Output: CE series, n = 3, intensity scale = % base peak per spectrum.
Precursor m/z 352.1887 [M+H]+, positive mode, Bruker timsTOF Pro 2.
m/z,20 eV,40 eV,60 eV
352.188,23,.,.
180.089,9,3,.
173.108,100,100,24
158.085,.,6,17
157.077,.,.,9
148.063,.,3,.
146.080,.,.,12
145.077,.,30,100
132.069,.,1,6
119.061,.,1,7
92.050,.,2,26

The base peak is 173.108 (C11H13N2+) when the collision energy is low and 145.077 (C9H9N2+) when it is high.
formula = C18H21N7O
smiles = CCn1c(C(C)Nc2cc(COC)nc3ncnn23)nc2ccccc21
